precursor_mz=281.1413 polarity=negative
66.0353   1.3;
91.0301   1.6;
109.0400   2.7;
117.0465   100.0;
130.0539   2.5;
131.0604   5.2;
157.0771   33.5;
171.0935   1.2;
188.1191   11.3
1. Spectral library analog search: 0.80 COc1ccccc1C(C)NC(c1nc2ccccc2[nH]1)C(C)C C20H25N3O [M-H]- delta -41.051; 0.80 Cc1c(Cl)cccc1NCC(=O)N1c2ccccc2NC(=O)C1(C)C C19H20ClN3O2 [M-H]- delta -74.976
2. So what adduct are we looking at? [M-H]-
3. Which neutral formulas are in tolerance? C13H27FOS2 (-0.6 ppm), C16H18N4O (+1.8 ppm), C14H23N2O2P (-4.0 ppm), C13H24F2O2S (+7.3 ppm), C10H23ClN4O3 (+9.6 ppm); 18 CHNOPSFCl formulas within 10 ppm
4. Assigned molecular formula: C16H18N4O
5. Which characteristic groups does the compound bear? amide, benzene ring, imidazole
6. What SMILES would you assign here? CC(C)C(NC(=O)c1ccc[nH]1)c1nc2ccccc2[nH]1
7. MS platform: Bruker timsTOF Pro 2
8. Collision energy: 60 eV
9. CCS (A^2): 168.9
